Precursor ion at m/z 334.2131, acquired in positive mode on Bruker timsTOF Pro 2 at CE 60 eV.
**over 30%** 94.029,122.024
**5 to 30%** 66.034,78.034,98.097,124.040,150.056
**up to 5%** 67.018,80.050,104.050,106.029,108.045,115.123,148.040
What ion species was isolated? [M+H]+
Which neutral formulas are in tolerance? C18H27N3O3 (+1.7 ppm), C13H28ClN7O (+4.3 ppm), C13H27F4N3O2 (+5.7 ppm), C18H30ClF2N (+7.0 ppm); 18 CHNOPSFCl formulas within 10 ppm
Q: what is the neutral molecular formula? C18H27N3O3
Give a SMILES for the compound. CCOc1ncccc1C(=O)N1CCCC(CNC(=O)C(C)C)C1
Library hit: N-{[1-(2-ethoxypyridine-3-carbonyl)piperidin-3-yl]methyl}-2-methylpropanamide
